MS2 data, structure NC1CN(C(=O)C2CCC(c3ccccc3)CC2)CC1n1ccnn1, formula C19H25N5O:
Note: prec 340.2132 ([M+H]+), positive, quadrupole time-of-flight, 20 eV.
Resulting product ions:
BEGIN PEAKS
81.0704/6 (C6H9+)
85.0766/7 (C4H9N2+)
91.0547/23 (C7H7+)
97.0767/13 (C5H9N2+)
109.0771/5 (C6H9N2+)
126.1033/64
154.1096/74 (C6H12N5+)
159.1175/43 (C12H15+)
271.1811/8 (C17H23N2O+)
298.1919/4
312.2071/18
340.2137/100 (C19H26N5O+)
END PEAKS
